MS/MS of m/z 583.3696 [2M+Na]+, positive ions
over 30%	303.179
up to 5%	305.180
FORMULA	C14H24N4O2
FRAGMENTS	303.179 C14H24N4NaO2+
RDBE	5
INSTRUMENT	Bruker timsTOF Pro 2
COLLISION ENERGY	20 eV
CCS	246.2
